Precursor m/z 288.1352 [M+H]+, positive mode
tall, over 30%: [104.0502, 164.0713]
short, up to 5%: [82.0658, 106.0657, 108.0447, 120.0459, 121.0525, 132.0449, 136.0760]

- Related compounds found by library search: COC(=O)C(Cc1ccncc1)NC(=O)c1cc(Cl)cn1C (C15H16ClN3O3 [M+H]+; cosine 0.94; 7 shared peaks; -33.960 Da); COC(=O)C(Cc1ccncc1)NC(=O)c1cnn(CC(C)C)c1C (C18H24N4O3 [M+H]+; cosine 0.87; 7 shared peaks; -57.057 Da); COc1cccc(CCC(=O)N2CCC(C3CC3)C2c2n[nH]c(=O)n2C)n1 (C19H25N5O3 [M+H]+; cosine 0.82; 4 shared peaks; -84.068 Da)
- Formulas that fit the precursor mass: C15H17N3O3 (+3.2 ppm), C13H14FN7 (-5.4 ppm), C11H23ClFNO4 (-7.1 ppm), C10H23F2N3S2 (-7.7 ppm); 27 CHNOPSFCl formulas within 10 ppm
- Suggest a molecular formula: C15H17N3O3
- Identified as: methyl 2-[(1-methyl-1H-pyrrol-2-yl)formamido]-3-(pyridin-4-yl)propanoate
- Annotation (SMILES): COC(=O)C(Cc1ccncc1)NC(=O)c1cccn1C
- Instrument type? Bruker timsTOF Pro 2
- Energy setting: 40 eV
- CCS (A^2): 170.6
